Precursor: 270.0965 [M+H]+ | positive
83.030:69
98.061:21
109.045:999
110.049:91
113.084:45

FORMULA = C13H16FNO2S
PRECURSOR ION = C13H17FNO2S+
FRAGMENTS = 113.084 C6H11NO+; 109.045 C7H6F+
SMILES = O=C(CS(=O)Cc1ccccc1F)NCC1CC1
INSTRUMENT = Bruker timsTOF Pro 2
COLLISION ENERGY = 40 eV
CCS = 155.8
